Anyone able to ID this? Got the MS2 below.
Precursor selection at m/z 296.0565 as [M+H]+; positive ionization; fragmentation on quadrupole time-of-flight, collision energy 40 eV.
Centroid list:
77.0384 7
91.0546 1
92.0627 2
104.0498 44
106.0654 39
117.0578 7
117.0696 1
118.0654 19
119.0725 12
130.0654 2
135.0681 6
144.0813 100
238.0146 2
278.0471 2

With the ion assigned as [M+H]+, the free molecule has mass 296.0565 - 1.0073 = 295.0492.
Accurate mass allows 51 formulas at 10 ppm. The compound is C11H12F3NO3S (+0.8 ppm, 5 rings plus double bonds).
Interpretation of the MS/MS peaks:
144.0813 C10H10N+, loss of CH3F3O3S
119.0725 C8H9N+, loss of C3H4F3O3S
118.0654 C8H8N+, loss of C3H5F3O3S
106.0654 C7H8N+, loss of C4H5F3O3S
104.0498 C7H6N+, loss of C4H7F3O3S
For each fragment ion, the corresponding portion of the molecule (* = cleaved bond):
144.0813 *c1ccccc1N1CCC(*)C1
The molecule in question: (3R)-1-(2-trifluoromethanesulfonylphenyl)pyrrolidin-3-ol (C11H12F3NO3S), SMILES C1C(O)CCN1c1ccccc1S(=O)(=O)C(F)(F)F.
